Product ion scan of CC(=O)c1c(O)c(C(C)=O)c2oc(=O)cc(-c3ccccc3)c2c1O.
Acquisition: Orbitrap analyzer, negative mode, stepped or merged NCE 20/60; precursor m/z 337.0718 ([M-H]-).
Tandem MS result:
83.0133, 7
209.0599, 11
253.0497, 8
277.0497, 9
279.0289, 13
295.0604, 8
321.0396, 8
337.0716, 100
